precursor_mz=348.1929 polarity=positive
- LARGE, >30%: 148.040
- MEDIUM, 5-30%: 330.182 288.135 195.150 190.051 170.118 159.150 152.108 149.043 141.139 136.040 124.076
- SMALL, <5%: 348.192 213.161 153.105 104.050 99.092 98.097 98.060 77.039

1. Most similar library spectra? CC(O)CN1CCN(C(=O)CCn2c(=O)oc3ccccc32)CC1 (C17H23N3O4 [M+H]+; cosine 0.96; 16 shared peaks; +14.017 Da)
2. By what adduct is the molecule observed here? [M+H]+
3. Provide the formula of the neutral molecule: C18H25N3O4
4. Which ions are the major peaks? 330.182 C18H24N3O3+, 190.051 C10H8NO3+, 170.118 C9H16NO2+, 159.150 C8H19N2O+, 148.040 C8H6NO2+, 141.139 C8H17N2+, 136.040 C7H6NO2+, 124.076 C7H10NO+
5. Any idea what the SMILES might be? CCC(O)CN1CCN(C(=O)CCn2c(=O)oc3ccccc32)CC1
6. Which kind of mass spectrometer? Bruker timsTOF Pro 2
7. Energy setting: 40 eV
8. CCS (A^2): 179.7
